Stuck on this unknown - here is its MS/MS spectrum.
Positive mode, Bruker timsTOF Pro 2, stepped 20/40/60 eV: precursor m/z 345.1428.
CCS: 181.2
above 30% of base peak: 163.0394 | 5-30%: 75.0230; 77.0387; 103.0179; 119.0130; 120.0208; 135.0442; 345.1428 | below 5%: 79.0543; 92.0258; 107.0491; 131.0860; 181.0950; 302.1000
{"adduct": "[M+H]+", "formula": "C16H19F3N2O3", "name": "methyl 4-[4-(1,1,1-trifluoropropan-2-yl)piperazine-1-carbonyl]benzoate", "smiles": "COC(=O)c1ccc(C(=O)N2CCN(C(C)C(F)(F)F)CC2)cc1"}
